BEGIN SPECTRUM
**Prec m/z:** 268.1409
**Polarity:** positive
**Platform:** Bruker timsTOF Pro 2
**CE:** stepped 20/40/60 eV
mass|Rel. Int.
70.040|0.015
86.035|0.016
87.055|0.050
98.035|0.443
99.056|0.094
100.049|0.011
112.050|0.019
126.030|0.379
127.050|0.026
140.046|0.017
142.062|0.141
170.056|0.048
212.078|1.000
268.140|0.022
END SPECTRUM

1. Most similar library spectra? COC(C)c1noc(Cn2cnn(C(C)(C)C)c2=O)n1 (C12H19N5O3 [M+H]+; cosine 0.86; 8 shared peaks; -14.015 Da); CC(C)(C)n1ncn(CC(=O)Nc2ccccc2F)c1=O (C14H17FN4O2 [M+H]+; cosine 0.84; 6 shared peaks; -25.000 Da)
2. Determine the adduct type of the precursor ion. [M+H]+
3. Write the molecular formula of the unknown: C11H17N5O3
4. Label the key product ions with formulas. 212.078 C7H10N5O3+; 99.056 C4H7N2O+; 98.035 C3H4N3O+; 87.055 C3H7N2O+
5. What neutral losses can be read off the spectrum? C4H8 (butene) to 212.078
6. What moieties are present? methoxy
7. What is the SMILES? n1(Cc2nc(COC)no2)cnn(C(C)(C)C)c1=O
